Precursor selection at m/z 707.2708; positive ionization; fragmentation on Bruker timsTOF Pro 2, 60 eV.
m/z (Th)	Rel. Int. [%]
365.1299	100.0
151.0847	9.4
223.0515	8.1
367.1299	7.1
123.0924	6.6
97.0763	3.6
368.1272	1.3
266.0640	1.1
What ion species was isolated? [2M+Na]+
Suggest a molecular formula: C19H22N2O2S
Give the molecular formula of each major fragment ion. 223.0515 C8H12N2NaO2S+; 151.0847 C6H12N2NaO+; 123.0924 C7H11N2+; 97.0763 C5H9N2+
What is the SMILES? O=C(CSCc1cccc2ccccc12)NCC(=O)N1CCCC1
